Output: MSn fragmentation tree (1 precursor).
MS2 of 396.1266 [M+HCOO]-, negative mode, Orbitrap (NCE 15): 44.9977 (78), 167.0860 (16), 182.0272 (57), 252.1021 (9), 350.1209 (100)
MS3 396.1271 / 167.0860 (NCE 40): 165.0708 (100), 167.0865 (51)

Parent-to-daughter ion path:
C22H22NO4S-, minus C9H11NO4S gives C13H11-
Chemical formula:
C21H21NO2S
In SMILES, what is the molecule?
Cc1ccsc1C(O)CNC(=O)C(c1ccccc1)c1ccccc1
